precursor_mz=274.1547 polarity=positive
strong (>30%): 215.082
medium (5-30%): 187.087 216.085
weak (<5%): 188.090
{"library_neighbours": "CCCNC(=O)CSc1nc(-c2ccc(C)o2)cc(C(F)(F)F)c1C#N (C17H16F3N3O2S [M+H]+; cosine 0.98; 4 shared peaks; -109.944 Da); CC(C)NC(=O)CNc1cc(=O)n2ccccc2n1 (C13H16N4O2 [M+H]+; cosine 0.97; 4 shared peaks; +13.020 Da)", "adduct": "[M+H]+", "formula": "C15H19N3O2", "fragments": "215.082 C12H11N2O2+, 187.087 C11H11N2O+", "groups": "amide; nitrile; pyridine", "smiles": "CC(C)NC(=O)Cn1cc2c(c(C#N)c1=O)CCCC2", "instrument": "Bruker timsTOF Pro 2", "collision_energy": "20 eV", "ccs": "246.7"}
